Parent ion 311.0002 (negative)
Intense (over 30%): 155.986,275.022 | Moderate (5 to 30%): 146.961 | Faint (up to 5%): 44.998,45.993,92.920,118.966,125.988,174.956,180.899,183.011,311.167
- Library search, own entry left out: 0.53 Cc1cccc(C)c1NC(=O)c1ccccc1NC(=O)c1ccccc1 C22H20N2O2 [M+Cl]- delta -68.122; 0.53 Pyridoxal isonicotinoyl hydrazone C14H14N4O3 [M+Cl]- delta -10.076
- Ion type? [M+Cl]-
- Molecular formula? C13H9ClN2O3
- Composition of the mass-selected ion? C13H9Cl2N2O3-
- Fragmentation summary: 45.993 NO2-
- RDB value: 10
- Chemotaxonomic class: Benzenoids > Benzene and substituted derivatives > Nitrobenzenes
- Give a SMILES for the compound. O=C(Nc1ccccc1)c1cc([N+](=O)[O-])ccc1Cl
- Name: 2-Chloro-5-nitro-N-phenylbenzamide
- Which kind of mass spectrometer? Orbitrap ID-X, MSn scans merged into one pseudo-MS2
- CE: stepped or merged NCE 15/20/40/60
